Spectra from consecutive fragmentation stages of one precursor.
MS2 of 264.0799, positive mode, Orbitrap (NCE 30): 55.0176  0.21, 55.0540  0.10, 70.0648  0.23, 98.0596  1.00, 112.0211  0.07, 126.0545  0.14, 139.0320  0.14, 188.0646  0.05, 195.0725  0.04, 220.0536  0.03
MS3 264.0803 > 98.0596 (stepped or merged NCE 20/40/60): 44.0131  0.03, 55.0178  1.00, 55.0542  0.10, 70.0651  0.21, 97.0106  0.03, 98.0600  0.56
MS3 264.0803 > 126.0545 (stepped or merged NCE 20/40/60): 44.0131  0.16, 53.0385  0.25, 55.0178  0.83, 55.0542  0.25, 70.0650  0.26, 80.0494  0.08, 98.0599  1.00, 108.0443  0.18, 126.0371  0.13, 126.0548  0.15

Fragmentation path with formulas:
C12H14N3O2S+ -(C7H6N2OS)-> C5H8NO+
1. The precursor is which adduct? [M+H]+
2. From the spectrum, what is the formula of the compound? C12H13N3O2S
3. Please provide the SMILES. Cc1ccsc1-c1noc(C2CCC(=O)NC2)n1
